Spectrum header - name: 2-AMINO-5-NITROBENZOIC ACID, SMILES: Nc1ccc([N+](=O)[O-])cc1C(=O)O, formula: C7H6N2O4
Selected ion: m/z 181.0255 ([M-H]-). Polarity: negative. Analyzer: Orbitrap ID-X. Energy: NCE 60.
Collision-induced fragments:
strong (>30%): 45.9929 107.0370
medium (5-30%): 137.0349
weak (<5%): 44.9976 65.0026
